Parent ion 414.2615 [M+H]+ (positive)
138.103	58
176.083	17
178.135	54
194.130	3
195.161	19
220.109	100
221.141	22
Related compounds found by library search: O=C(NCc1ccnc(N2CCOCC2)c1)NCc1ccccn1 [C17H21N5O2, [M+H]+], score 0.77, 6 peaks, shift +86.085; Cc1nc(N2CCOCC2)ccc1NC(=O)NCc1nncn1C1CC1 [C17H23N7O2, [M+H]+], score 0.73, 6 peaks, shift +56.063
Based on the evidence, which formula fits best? C21H31N7O2
What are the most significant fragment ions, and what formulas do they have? 220.109 C11H14N3O2+; 178.135 C10H16N3+; 138.103 C7H12N3+
Which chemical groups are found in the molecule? urea; pyridine; morpholine
State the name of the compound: 1-[2-methyl-6-(morpholin-4-yl)pyridin-3-yl]-3-(1-{5H,6H,7H,8H,9H-[1,2,4]triazolo[4,3-a]azepin-3-yl}propyl)urea
Q: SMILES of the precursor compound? CCC(NC(=O)Nc1ccc(N2CCOCC2)nc1C)c1nnc2n1CCCCC2
Instrument: Bruker timsTOF Pro 2
Energy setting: 40 eV
CCS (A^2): 210.8
